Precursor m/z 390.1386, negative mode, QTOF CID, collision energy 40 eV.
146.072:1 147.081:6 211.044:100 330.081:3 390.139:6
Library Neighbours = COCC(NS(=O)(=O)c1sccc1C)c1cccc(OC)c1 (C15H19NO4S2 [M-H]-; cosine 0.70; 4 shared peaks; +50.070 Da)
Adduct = [M-H]-
Formula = C20H25NO5S
Fragments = 330.081 C17H16NO4S-; 211.044 C10H11O3S-; 147.081 C10H11O-
Smiles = COCC(NS(=O)(=O)c1ccc2c(c1)CC(C)(C)O2)c1cccc(OC)c1
